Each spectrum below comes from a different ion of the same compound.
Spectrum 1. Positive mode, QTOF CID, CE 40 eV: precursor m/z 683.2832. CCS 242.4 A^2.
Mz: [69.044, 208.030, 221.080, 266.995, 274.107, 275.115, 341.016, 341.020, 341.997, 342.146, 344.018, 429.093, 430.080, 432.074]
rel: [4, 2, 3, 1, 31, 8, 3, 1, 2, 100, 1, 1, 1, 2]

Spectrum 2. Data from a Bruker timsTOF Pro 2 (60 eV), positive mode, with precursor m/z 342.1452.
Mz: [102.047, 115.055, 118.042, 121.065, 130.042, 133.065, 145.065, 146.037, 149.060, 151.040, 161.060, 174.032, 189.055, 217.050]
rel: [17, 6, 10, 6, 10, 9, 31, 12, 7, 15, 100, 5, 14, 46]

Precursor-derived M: 341.1380 from 683.2832 as [2M+H]+, 341.1379 from 342.1452 as [M+H]+.
1. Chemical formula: C18H19N3O4
2. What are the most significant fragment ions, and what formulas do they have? from the [2M+H]+ precursor, 342.146 C18H20N3O4+, 274.107 C15H16NO4+, 69.044 C3H5N2+
3. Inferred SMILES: c1cn(CCCNC(=O)Cc2cc(=O)oc3cc(OC)ccc23)cn1
